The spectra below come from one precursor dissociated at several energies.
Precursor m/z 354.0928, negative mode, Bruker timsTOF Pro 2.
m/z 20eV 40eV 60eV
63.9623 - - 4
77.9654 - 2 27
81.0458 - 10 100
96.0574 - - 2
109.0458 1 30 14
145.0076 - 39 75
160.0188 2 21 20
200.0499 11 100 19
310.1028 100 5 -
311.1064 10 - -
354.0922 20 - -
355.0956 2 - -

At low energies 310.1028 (C14H17FN3O2S-) dominates the spectrum; 81.0458 (C4H5N2-) does so at high energies.
- How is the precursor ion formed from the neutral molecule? [M-H]-
- Annotate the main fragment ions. 310.1028 C14H17FN3O2S-; 200.0499 C7H10N3O2S-; 160.0188 C4H6N3O2S-; 145.0076 C4H5N2O2S-; 109.0458 C7H6F-; 81.0458 C4H5N2-; 77.9654 NO2S-
- Identify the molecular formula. C15H18FN3O4S
- SMILES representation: CCC(Cc1ccc(F)cc1)NS(=O)(=O)c1c(C(=O)O)cnn1C
